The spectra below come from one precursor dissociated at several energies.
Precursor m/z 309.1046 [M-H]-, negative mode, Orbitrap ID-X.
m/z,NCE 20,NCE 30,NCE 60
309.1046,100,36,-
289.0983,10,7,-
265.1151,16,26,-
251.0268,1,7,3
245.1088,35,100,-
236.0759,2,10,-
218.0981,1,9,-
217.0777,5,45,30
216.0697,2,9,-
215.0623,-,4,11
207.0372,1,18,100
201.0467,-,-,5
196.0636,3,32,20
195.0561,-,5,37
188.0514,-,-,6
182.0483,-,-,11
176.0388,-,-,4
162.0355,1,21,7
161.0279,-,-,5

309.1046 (C15H15F2N2O3-) is most intense at low collision energy but is overtaken by 207.0372 (C10H5F2N2O-) at high collision energy.
fragments: 265.1151 C14H15F2N2O-, 245.1088 C14H14FN2O-, 215.0623 C12H8FN2O-, 207.0372 C10H5F2N2O-
formula: C15H16F2N2O3
smiles: CCCNc1c(F)cc2c(=O)c(C(=O)O)cn(CC)c2c1F
